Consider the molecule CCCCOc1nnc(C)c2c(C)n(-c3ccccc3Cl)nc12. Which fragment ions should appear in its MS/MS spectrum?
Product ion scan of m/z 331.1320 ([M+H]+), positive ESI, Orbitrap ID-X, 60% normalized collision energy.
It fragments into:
# abundant, 30-100%
152.0263 275.0701
# less abundant, 5-30%
169.0762 219.0325 232.0640
# low abundance, 0-5%
170.0842 183.0921 191.0373 203.0374 205.0530 218.0486 244.0277 246.0433 248.0590 257.0593
